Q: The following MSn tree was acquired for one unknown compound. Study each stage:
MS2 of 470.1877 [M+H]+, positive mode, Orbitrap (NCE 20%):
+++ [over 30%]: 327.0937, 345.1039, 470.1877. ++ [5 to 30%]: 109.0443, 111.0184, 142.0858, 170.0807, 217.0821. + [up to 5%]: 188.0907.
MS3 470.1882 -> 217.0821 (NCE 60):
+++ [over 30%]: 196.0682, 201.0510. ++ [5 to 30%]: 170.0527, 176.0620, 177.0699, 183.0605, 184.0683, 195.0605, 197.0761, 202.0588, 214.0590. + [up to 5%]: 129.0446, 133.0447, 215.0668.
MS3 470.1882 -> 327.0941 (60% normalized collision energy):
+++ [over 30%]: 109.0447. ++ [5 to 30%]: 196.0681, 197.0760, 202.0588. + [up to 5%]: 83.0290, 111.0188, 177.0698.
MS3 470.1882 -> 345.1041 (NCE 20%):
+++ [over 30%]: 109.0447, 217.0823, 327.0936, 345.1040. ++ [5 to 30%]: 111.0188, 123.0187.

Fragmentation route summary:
C25H26F2N3O4+ -(C7H13NO2)-> C18H13F2N2O2+
Molecular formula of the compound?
C25H25F2N3O4
Report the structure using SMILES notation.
COC(=O)C1CCN(C(=O)c2cn(Cc3cccc(F)c3)nc2OCc2cccc(F)c2)CC1
